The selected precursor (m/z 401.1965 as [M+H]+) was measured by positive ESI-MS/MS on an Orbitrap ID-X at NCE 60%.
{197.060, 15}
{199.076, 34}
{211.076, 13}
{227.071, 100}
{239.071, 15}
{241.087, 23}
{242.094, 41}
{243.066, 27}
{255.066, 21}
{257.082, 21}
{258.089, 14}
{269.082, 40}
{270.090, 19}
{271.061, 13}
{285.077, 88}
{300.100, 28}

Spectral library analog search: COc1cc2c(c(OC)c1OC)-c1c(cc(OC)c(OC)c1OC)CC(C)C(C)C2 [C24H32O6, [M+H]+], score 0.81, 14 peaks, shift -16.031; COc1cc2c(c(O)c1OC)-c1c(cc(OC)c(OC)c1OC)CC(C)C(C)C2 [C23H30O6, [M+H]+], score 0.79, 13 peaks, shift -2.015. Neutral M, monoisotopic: 400.1886. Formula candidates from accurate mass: C14H30F2N6OS2 (+0.4 ppm), C23H28O6 (+1.6 ppm), C17H30F2O8 (-4.1 ppm); 54 CHNOPSFCl formulas within 5 ppm. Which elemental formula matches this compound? C23H28O6. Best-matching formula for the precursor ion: C23H29O6+. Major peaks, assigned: 300.100 C17H16O5+; 285.077 C16H13O5+; 269.082 C16H13O4+; 242.094 C15H14O3+; 199.076 C13H11O2+. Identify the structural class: Hydrolyzable tannins. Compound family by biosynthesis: Shikimates and Phenylpropanoids / Lignans / Dibenzocyclooctadienes lignans. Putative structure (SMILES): COc1cc2c(c(OC)c1OC)-c1c(cc3c(c1OC)OCO3)CC(C)C(C)C2. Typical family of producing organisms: Schisandraceae.
